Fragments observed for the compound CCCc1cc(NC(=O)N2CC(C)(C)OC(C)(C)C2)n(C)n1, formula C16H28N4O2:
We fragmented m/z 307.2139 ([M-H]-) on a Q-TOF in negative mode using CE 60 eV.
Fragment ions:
- intense: 94.0396 [C4H4N3-] / 123.0796 [C8H11O-]
- moderate: 126.0921 [C7H12NO-] / 136.0876 [C7H10N3-] / 138.1038 [C7H12N3-]
- faint: 108.0813 [C7H10N-] / 135.0430
